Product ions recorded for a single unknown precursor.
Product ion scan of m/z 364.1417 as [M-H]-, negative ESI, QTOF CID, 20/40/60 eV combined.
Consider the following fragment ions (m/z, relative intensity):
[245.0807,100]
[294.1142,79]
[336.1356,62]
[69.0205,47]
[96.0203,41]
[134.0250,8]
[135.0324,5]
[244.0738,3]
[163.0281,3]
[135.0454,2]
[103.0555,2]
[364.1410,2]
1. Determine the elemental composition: C19H19N5O3
2. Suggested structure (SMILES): O=C(NCc1ccc2c(c1)OCCO2)C(Cc1ccccc1)n1cnnn1
